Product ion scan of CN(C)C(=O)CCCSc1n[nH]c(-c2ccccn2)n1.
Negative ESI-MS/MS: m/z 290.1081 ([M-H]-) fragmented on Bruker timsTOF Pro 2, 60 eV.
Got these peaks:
66.0100: 25 "C2N3-", 72.9865: 48, 103.0308: 111, 117.0455: 84, 118.0402: 33, 120.9973: 41, 145.0518: 1000 "C7H5N4-", 148.0099: 135, 177.0234: 351 "C7H5N4S-"
Ion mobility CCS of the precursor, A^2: 169.2
